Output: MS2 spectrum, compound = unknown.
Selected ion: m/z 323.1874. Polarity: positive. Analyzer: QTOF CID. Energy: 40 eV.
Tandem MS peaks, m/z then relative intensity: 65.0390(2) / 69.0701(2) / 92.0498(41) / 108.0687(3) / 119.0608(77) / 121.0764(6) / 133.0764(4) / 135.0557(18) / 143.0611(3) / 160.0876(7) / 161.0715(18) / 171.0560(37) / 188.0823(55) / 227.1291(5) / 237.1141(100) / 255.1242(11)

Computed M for [M+H]+: 323.1874 - 1.0073 = 322.1801
Accurate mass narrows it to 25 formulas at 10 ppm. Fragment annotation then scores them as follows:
C16H23FN4O2 -1.2 ppm, 61%
C19H22N4O +2.4 ppm, 99%
C9H20F2N10O +3.6 ppm, 68%
C12H19FN10 +7.2 ppm, 64%
C16H26N4OS -8.1 ppm, 61%
Formula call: C19H22N4O | +2.4 ppm | RDBE 11
Major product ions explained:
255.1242 C14H15N4O+, loss of C5H8
237.1141 C14H13N4+, loss of C5H10O
227.1291 C13H15N4+, loss of C6H8O
161.0715 C9H9N2O+, loss of C10H14N2
135.0557 C7H7N2O+, loss of C12H16N2
133.0764 C8H9N2+, loss of C11H14N2O
121.0764 C7H9N2+, loss of C12H14N2O
119.0608 C7H7N2+, loss of C12H16N2O
92.0498 C6H6N+, loss of C13H17N3O
Matched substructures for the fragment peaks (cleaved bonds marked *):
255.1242 *Nc1cccc(NC(=O)c2ccnc(C3CC3)n2)c1
135.0557 *Nc1cccc(NC(*)=O)c1
121.0764 *c1ccnc(C2CC2)n1
119.0608 *c1ccnc(C2CC2)n1
Note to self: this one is O=C(Nc1cccc(NC2CCCC2)c1)c1ccnc(C2CC2)n1, C19H22N4O.
